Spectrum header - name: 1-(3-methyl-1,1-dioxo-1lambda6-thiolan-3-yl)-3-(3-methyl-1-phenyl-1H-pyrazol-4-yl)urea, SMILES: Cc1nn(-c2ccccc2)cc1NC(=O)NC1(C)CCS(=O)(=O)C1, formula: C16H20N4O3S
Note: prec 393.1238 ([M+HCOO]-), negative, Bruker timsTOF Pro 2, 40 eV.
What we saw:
(78.9856,1.00)  (172.0880,0.80)  (215.0909,0.31)  (215.0954,0.29)  (131.0607,0.11)  (135.0002,0.06)
Collision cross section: 283.9
